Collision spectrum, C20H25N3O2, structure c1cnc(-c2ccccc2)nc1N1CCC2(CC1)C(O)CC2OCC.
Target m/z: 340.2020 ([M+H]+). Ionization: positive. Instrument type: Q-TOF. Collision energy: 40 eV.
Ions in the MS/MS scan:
strong (>30%): 268.1453 340.2028
medium (5-30%): 184.0877 238.1346 296.1768
weak (<5%): 157.0770 250.1347
CCS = 187.4
